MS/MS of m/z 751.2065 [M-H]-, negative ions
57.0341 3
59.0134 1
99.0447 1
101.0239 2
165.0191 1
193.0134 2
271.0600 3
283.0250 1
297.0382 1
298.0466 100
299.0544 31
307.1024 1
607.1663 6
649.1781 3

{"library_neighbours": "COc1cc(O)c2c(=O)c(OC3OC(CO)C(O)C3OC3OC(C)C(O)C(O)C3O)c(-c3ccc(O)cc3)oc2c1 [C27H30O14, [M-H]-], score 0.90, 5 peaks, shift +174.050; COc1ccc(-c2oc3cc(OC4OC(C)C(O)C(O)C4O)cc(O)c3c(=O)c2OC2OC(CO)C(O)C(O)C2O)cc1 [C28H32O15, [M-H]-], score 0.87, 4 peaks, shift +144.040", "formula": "C34H40O19", "groups": "carboxylic acid, ester, phenol, alcohol, methoxy, glycoside, benzene ring", "smiles": "C1(Oc2c(-c3ccc(O)cc3)oc3cc(OC)cc(O)c3c2=O)OC(COC(=O)CC(C)(O)CC(=O)O)C(OC2OC(C)C(O)C(O)C2O)C(O)C1O", "instrument": "Orbitrap ID-X", "collision_energy": "NCE 30"}
